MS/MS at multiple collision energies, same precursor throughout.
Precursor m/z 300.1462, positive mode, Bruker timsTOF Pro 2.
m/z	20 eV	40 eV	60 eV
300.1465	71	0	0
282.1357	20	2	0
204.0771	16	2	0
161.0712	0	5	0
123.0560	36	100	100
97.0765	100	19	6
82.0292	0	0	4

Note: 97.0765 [C5H9N2+] is the top peak at low CE, replaced by 123.0560 [C6H7N2O+] once the energy is high.
ADDUCT	[M+H]+
FRAGMENTS	282.1357 C15H16N5O+, 204.0771 C10H10N3O2+, 123.0560 C6H7N2O+, 97.0765 C5H9N2+
FORMULA	C15H17N5O2
NAME	1,3-dimethyl-N-[3-(2-oxoimidazolidin-1-yl)phenyl]-1H-pyrazole-4-carboxamide
SMILES	Cc1nn(C)cc1C(=O)Nc1cccc(N2CCNC2=O)c1
